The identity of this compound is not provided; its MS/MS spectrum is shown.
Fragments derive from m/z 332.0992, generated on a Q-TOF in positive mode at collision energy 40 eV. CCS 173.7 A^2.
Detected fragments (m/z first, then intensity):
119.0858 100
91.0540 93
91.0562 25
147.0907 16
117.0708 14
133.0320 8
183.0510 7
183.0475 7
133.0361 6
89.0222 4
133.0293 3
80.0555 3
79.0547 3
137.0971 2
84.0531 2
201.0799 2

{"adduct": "[M+H]+", "formula": "C14H21NO4S2", "smiles": "CCCc1ccc(S(=O)(=O)NC2(C)CCS(=O)(=O)C2)cc1"}
